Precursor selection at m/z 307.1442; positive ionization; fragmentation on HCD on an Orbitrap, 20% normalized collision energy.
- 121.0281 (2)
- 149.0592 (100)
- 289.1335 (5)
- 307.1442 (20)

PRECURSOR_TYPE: [M+H]+
Chemical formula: C19H18N2O2
What's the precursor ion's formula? C19H19N2O2+
In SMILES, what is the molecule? C(C)Oc1ccc(C(=O)Nc2cccc3ccc(C)nc23)cc1
